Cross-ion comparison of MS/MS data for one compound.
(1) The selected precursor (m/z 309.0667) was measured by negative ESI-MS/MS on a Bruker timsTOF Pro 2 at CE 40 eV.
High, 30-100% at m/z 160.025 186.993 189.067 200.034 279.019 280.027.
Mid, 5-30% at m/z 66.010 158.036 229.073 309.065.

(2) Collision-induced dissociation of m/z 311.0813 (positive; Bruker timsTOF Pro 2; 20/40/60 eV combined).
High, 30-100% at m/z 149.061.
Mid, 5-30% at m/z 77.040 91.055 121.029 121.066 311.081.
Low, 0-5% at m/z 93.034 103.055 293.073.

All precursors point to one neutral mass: 310.0740 from 309.0667 as [M-H]-, 310.0740 from 311.0813 as [M+H]+.
Give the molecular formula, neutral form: C12H14N4O4S
Key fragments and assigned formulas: from the [M+H]+ precursor, 149.061 C9H9O2+, 121.066 C8H9O+, 121.029 C7H5O2+, 91.055 C7H7+, 77.040 C6H5+
Enter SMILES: CCOc1cccc(C(=O)Nc2nnc(S(C)(=O)=O)[nH]2)c1
